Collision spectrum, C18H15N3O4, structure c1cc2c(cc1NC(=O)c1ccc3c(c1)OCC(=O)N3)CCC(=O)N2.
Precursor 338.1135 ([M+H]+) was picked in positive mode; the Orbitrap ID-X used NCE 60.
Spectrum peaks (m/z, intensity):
ProductMz:
176.034, 166.050, 161.071, 148.039, 133.076, 124.039, 120.044, 92.049
Intensity:
1000, 152, 192, 217, 136, 118, 107, 133
ann:
C9H6NO3+, -, C9H9N2O+, C8H6NO2+, C8H9N2+, -, C7H6NO+, C6H6N+
